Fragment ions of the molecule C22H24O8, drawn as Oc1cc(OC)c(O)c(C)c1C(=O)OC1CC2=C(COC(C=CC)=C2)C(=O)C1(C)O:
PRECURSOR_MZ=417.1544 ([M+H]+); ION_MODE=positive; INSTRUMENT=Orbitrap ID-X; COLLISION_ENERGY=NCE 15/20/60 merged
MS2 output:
69.033=4, 110.036=2, 138.031=4, 166.026=60, 181.050=100, 184.037=6, 191.107=6, 219.102=8, 237.113=47
